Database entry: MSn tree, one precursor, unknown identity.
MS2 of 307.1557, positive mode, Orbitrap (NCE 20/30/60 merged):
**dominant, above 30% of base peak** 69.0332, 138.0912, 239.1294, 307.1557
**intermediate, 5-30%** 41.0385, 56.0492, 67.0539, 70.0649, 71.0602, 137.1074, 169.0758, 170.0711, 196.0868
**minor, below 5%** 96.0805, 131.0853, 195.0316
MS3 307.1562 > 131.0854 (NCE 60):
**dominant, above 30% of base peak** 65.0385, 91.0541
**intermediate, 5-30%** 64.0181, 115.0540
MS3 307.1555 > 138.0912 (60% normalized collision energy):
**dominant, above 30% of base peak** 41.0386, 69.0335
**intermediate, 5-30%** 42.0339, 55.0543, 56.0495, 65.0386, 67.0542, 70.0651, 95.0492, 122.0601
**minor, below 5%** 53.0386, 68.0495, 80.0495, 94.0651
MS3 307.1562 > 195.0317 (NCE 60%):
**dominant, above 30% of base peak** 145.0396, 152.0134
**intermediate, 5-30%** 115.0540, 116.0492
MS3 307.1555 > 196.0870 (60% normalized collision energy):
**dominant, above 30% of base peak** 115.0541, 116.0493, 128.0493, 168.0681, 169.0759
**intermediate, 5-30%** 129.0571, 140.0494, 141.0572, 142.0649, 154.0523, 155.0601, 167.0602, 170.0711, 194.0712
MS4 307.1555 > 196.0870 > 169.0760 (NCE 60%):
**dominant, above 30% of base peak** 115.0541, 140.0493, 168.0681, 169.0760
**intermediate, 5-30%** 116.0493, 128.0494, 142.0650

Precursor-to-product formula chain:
C18H19N4O+ -(C10H7N3)-> C8H12NO+
C18H19N4O+ -(C6H9NO)-> C12H10N3+ -(CHN)-> C11H9N2+
ADDUCT: [M+H]+
FORMULA: C18H18N4O
SMILES: N#Cc1cnc2ccccc2c1N1CCN(C(=O)C2CC2)CC1
